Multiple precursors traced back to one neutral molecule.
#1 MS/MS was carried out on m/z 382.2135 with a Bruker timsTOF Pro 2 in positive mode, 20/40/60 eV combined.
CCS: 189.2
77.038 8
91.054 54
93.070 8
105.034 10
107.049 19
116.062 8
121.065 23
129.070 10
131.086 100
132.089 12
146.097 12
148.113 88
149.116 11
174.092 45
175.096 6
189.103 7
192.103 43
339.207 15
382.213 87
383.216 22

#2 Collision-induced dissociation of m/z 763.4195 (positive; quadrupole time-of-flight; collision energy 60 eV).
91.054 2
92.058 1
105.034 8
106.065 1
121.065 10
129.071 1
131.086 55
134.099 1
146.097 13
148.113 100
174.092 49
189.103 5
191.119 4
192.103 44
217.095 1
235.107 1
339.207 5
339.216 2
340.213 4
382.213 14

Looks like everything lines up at 381.2062 from 382.2135 as [M+H]+; 381.2061 from 763.4195 as [2M+H]+ neutral.
Q: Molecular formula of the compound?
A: C22H27N3O3
Q: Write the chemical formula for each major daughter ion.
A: from the [M+H]+ precursor, 192.103 C11H14NO2+; 174.092 C11H12NO+; 148.113 C10H14N+; 131.086 C10H11+; 91.054 C7H7+
Q: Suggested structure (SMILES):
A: O=C(COc1cccc(CNC(=O)N2CCC(c3ccccc3)C2)c1)NCC
